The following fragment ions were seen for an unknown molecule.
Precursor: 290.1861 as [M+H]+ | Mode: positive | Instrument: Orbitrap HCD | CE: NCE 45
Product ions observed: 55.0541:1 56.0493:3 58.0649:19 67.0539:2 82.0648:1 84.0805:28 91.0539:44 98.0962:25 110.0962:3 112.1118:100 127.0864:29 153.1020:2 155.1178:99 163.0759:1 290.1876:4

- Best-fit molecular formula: C16H23N3O2
- Top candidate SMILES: CCN1CCCC1CNC(=O)C(=O)NCc1ccccc1
